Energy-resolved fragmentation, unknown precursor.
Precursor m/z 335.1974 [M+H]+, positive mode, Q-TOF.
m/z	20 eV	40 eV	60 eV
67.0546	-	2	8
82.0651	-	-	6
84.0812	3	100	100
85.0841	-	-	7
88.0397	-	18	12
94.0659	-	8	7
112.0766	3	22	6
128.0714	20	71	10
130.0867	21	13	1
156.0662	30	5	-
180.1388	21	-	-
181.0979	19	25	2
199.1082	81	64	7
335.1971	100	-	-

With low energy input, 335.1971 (C18H27N2O4+) is the prominent product ion; with high energy input, 84.0812 (C5H10N+) is.
Annotate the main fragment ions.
199.1082 C9H15N2O3+; 181.0979 C9H13N2O2+; 180.1388 C11H18NO+; 156.0662 C7H10NO3+; 130.0867 C6H12NO2+; 128.0714 C6H10NO2+; 112.0766 C6H10NO+; 88.0397 C3H6NO2+
Elemental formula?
C18H26N2O4
Predicted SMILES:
CC(C)c1ccccc1OCCNC(=O)N1CCCC(C(=O)O)C1
